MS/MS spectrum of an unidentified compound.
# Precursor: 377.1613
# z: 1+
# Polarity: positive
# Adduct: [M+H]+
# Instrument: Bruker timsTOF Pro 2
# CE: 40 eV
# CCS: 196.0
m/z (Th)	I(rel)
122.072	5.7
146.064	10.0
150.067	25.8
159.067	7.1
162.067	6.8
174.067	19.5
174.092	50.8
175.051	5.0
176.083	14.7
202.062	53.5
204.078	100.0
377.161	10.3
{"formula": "C21H20N4O3", "smiles": "Cn1cc(-n2cc(C(=O)N3Cc4ccc(O)cc4C4(CC4)C3)ccc2=O)cn1"}
